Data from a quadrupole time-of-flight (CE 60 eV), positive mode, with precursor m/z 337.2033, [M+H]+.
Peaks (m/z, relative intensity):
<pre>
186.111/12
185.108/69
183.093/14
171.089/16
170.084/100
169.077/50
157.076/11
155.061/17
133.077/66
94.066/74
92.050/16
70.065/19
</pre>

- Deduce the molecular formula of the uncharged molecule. C20H24N4O
- Name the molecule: 1-[2-(1-methyl-1H-1,3-benzodiazol-2-yl)pyrrolidin-1-yl]-3-(1H-pyrrol-1-yl)butan-1-one
- What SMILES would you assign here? CC(CC(=O)N1CCCC1c1nc2ccccc2n1C)n1cccc1
